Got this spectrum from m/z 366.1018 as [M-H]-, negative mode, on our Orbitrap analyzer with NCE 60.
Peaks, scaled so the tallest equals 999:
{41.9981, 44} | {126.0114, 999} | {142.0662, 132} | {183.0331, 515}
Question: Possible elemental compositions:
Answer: C20H18ClN3O2 (+0.9 ppm), C10H21N7O4S2 (-1.5 ppm), C10H15F6N5O3 (+3.2 ppm), C14H18F4N3O2P (+4.9 ppm); 53 CHNOPSFCl formulas within 5 ppm
Question: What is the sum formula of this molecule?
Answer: C20H18ClN3O2
Question: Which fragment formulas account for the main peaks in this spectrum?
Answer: 183.0331 C8H8ClN2O-; 142.0662 C10H8N-; 126.0114 C6H5ClN-; 41.9981 CNO-
Question: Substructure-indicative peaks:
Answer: 41.9981 = cyanate
Question: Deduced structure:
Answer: O=C(CCc1ccc2ccccc2n1)NCC(=O)Nc1ccc(Cl)cc1
